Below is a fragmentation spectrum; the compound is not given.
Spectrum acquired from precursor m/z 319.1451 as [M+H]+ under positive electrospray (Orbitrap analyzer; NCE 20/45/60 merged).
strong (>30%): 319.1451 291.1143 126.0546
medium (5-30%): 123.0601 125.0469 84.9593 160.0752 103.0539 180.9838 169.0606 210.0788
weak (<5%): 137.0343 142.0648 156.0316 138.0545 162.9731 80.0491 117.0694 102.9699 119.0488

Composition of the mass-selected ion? C17H20FN2O3+
Which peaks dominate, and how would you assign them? 291.1143 C15H16FN2O3+, 169.0606 C7H9N2O3+, 156.0316 C9H4N2O+, 137.0343 C6H5N2O2+, 126.0546 C6H8NO2+, 125.0469 C6H7NO2+, 123.0601 C8H8F+, 103.0539 C8H7+
Provide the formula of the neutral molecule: C17H19FN2O3
Substructures: amide, benzene ring, pyridine, aryl fluoride
Suggested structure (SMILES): CCOc1cn(C)c(C(=O)NCCc2ccc(F)cc2)cc1=O
